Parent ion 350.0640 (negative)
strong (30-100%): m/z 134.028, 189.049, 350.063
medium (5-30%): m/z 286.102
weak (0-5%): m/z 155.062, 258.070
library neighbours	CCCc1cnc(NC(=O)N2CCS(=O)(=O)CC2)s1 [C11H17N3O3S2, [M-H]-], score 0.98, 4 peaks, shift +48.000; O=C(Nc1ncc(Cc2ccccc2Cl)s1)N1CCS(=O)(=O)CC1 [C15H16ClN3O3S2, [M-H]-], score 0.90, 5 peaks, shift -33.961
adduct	[M-H]-
candidate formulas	C15H17N3O3S2 (+0.4 ppm), C11H20ClF2NO5S (-1.7 ppm), C11H17ClF3NO6 (+4.6 ppm), C14H14ClN5O4 (-6.1 ppm), C15H14FN3O4S (+6.8 ppm); 106 CHNOPSFCl formulas within 10 ppm
formula	C15H17N3O3S2
rdbe	9
groups	sulfone; urea; benzene ring; thiazole
smiles	s1c(Cc2ccccc2)cnc1NC(=O)N1CCS(=O)(=O)CC1
instrument	Bruker timsTOF Pro 2
collision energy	20 eV
ccs	199.3
